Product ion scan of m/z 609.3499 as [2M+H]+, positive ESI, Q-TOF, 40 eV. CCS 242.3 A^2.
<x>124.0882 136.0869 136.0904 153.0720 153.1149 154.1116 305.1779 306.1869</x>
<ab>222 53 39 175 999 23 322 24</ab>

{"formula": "C16H21FN4O", "fragments": "136.0869 C7H10N3+", "smiles": "COc1cccc(F)c1C(C)NCc1nnc(C2CC2)n1C"}
